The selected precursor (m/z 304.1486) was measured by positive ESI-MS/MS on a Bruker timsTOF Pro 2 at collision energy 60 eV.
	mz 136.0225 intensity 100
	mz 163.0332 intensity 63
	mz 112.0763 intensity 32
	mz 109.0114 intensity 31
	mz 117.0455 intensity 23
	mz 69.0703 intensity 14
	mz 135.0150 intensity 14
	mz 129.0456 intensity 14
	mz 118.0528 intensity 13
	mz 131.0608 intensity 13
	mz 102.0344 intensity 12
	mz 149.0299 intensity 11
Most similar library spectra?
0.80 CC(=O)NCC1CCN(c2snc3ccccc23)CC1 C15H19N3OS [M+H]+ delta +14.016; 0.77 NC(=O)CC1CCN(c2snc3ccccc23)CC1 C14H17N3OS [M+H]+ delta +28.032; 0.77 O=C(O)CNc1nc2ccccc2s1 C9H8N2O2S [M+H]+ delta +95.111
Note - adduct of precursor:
[M+H]+
Predicted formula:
C16H21N3OS
Which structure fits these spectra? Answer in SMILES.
CC(C)NC(=O)C1CCN(c2snc3ccccc23)CC1
